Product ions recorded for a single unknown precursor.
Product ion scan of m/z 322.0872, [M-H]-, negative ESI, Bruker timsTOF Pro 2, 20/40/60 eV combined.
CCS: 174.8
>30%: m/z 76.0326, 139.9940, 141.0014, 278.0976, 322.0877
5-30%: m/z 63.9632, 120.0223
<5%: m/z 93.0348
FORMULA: C14H17N3O4S
SMILES: CCn1nc(C)c(NS(=O)(=O)c2ccc(C(=O)O)cc2)c1C
